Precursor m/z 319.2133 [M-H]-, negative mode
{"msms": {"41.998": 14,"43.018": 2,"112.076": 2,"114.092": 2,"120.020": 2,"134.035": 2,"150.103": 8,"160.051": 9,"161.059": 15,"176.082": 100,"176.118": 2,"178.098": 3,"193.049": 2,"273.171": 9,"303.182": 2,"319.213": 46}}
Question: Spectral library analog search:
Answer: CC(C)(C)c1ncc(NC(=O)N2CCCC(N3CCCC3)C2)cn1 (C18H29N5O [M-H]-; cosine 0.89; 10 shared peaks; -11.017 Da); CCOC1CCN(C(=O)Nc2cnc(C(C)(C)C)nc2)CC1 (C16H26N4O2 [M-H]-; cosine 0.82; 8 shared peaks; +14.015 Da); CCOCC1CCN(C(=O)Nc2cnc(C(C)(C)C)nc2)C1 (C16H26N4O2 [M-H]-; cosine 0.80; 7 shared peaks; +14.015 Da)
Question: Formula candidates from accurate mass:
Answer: C17H36OS2 (-0.6 ppm), C12H29ClN8 (+0.6 ppm), C17H28N4O2 (-2.0 ppm), C16H32O6 (+2.1 ppm), C10H28N10S (-4.2 ppm); 6 CHNOPSFCl formulas within 5 ppm
Question: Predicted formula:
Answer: C17H28N4O2
Question: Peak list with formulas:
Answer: 176.082 C9H10N3O-, 161.059 C8H7N3O-, 41.998 CNO-
Question: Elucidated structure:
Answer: CCOCC1CCCN(C(=O)Nc2cnc(C(C)(C)C)nc2)C1
Question: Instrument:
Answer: Orbitrap ID-X
Question: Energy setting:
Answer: NCE 45
